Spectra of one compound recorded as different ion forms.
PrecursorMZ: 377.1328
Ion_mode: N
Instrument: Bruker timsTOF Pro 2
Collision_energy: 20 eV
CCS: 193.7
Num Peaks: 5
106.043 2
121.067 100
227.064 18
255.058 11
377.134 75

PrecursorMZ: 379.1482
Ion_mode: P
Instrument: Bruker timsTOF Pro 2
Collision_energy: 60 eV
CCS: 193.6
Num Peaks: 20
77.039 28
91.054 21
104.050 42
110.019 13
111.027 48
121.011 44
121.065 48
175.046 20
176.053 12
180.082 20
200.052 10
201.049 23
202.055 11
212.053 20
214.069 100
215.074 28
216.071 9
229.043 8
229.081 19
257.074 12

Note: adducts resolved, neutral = 378.1401 from 377.1328 as [M-H]-; 378.1409 from 379.1482 as [M+H]+.
1. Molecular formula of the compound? C22H22N2O2S
2. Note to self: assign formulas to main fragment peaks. from the [M-H]- precursor, 255.058 C14H11N2OS-, 227.064 C13H11N2S-, 121.067 C8H9O-
3. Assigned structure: COc1cccc(CC(=O)NC2CCCc3nc(-c4ccccc4)sc32)c1
4. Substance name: 2-(3-methoxyphenyl)-N-(2-phenyl-4,5,6,7-tetrahydro-1,3-benzothiazol-7-yl)acetamide
